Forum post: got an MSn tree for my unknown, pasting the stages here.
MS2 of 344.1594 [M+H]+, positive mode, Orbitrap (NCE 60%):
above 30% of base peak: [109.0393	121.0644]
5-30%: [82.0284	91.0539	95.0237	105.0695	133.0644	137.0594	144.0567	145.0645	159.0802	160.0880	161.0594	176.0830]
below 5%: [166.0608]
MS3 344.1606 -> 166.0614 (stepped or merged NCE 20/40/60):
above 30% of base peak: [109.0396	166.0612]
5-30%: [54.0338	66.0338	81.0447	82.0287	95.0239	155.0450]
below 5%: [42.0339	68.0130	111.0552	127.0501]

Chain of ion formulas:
C18H22N3O4+ -(C11H14O2)-> C7H8N3O2+
1. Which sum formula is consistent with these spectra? C18H21N3O4
2. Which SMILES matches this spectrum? COc1ccc(OC)c(C2CCCN2C(=O)c2ccnc(OC)n2)c1
